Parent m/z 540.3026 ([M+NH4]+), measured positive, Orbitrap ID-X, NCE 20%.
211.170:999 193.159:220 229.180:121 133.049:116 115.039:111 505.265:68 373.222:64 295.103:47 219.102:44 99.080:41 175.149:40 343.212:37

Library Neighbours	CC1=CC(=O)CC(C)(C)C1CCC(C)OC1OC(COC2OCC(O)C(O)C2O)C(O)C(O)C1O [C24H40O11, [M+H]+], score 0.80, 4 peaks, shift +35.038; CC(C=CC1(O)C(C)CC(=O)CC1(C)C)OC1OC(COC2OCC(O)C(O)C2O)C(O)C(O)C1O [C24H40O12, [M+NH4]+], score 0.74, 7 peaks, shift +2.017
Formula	C24H42O12
Fragments	229.180 C13H25O3+; 211.170 C13H23O2+; 193.159 C13H21O+; 133.049 C5H9O4+; 115.039 C5H7O3+
Smiles	CC1CCC2(O1)C(C)(C)CC(OC1OC(COC3OCC(O)(CO)C3O)C(O)C(O)C1O)CC2(C)O
